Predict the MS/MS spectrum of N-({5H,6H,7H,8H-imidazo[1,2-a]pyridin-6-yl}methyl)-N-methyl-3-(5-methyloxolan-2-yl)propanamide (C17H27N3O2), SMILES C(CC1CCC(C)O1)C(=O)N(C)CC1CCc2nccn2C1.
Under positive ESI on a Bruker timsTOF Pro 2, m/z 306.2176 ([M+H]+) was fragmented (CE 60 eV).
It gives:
81.0448:266[C4H5N2+] 81.0699:422[C6H9+] 95.0608:303[C5H7N2+] 95.0858:275[C7H11+] 119.0608:348[C7H7N2+] 120.0684:310[C7H8N2+] 121.0763:461[C7H9N2+] 135.0921:999[C8H11N2+]
CCS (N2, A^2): 169.3
